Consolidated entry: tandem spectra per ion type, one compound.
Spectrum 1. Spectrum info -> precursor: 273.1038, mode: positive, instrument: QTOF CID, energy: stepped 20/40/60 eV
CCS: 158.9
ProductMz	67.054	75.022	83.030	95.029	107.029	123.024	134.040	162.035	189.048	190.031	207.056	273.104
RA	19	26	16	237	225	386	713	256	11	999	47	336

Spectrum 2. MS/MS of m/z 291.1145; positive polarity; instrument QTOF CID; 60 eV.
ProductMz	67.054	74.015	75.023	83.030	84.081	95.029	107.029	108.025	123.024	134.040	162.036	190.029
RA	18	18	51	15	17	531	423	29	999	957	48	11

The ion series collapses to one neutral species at 290.1071 from 273.1038 as [M+H-H2O]+; 290.1072 from 291.1145 as [M+H]+.
Identify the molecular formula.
C15H15FN2O3
Annotate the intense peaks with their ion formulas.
from the [M+H]+ precursor, 162.036 C9H5FNO+; 134.040 C8H5FN+; 95.029 C6H4F+; 75.023 C6H3+
Compound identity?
5-(4-fluorophenyl)-N-(2-hydroxycyclopentyl)-1,3-oxazole-4-carboxamide
SMILES:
O=C(NC1CCCC1O)c1ncoc1-c1ccc(F)cc1
